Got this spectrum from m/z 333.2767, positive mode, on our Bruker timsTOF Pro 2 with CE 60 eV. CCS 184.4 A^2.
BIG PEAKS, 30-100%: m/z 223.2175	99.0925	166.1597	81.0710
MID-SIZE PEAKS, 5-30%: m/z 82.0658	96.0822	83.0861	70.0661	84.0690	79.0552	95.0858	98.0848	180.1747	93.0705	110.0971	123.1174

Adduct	[M+H]+
Neutral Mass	332.2688
Precursor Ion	C18H33N6+
Fragments	223.2175 C14H27N2+, 166.1597 C11H20N+, 99.0925 C5H11N2+
Formula	C18H32N6
Rdbe	6
Groups	tertiary amine, piperazine
Smiles	CC(C)C1CCC(N2CCN(Cc3nnnn3C3CC3)CC2)CC1
Name	1-[(1-cyclopropyl-1H-1,2,3,4-tetrazol-5-yl)methyl]-4-[4-(propan-2-yl)cyclohexyl]piperazine
